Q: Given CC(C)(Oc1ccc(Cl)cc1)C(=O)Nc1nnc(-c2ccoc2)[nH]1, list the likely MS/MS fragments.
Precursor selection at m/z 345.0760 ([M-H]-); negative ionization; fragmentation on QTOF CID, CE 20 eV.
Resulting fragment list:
# m/z | int | annotation
126.996 | 8 | C6H4ClO-
150.031 | 5 | C6H4N3O2-
217.073 | 85 | C10H9N4O2-
259.039 | 100 | C12H8ClN4O-
345.076 | 96 | C16H14ClN4O3-
